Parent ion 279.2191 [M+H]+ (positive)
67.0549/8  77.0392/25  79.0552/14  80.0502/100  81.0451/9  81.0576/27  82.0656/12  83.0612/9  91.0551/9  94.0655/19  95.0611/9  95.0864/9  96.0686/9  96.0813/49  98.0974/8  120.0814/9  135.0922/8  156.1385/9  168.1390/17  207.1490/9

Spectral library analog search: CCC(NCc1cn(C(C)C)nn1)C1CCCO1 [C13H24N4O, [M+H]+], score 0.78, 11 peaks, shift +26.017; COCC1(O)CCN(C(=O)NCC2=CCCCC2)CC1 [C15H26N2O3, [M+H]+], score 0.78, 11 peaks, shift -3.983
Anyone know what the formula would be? C15H26N4O
Which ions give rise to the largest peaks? 168.1390 C10H18NO+, 96.0813 C6H10N+, 94.0655 C6H8N+, 82.0656 C5H8N+, 81.0576 C5H7N+, 80.0502 C5H6N+, 79.0552 C6H7+, 77.0392 C6H5+
Identified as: 4-(oxolan-3-yl)-1-{[1-(propan-2-yl)-1H-1,2,3-triazol-4-yl]methyl}piperidine
Enter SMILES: CC(C)n1cc(CN2CCC(C3CCOC3)CC2)nn1
MS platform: Bruker timsTOF Pro 2
Energy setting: 60 eV
